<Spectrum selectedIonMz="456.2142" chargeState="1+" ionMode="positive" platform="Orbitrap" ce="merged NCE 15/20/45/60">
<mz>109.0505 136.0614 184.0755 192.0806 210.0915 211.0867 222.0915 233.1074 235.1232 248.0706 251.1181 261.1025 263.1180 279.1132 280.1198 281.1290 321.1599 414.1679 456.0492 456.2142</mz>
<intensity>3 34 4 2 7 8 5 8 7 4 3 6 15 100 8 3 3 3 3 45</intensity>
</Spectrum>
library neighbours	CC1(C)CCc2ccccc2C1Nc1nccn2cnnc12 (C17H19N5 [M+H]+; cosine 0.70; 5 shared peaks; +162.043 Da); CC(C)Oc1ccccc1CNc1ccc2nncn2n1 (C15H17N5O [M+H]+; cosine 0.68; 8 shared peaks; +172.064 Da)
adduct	[M+H]+
formula	C25H25N7O2
fragments	279.1132 C17H15N2O2+, 263.1180 C17H15N2O+, 136.0614 C5H6N5+
smiles	CC(Nc1ncnc(N)c1C#N)c1cc2cccc(-c3ccc(=O)n(C)c3)c2c(=O)n1C(C)C
